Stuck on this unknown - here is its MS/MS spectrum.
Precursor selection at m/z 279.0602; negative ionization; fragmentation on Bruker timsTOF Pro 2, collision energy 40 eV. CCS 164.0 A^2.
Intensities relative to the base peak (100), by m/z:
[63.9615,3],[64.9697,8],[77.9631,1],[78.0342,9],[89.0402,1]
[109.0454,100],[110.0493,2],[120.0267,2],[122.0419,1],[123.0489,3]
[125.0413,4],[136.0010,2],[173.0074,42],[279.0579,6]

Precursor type [M-H]-; M(neutral) = 279.0602 + 1.0073 = 280.0675 Da.
We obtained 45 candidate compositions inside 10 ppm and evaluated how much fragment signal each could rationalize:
C10H11F3N2O4 +1.4 ppm, 94%
C13H13FN2O2S -2.5 ppm, 99%
C8H16N4O3S2 +3.9 ppm, 99%
C10H14F2N2O3S -6.6 ppm, 99%
C11H18FO3PS -8.4 ppm, 99%
In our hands C13H13FN2O2S and C8H16N4O3S2 covered the product ions equally; we went with C13H13FN2O2S (-2.5 ppm, RDBE 8).
Main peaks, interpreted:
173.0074 C7H6FO2S-, loss of C6H6N2
109.0454 C7H6F-, loss of C6H6N2O2S
78.0342 C5H4N-, loss of C8H8FNO2S
64.9697 HO2S-, loss of C13H11FN2
The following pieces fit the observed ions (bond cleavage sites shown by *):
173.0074 *S(=O)(=O)c1ccc(F)c(C)c1
109.0454 *c1ccc(F)c(C)c1
78.0342 *c1cccnc1
Output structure Cc1cc(S(=O)(=O)NCc2cccnc2)ccc1F, formula C13H13FN2O2S.
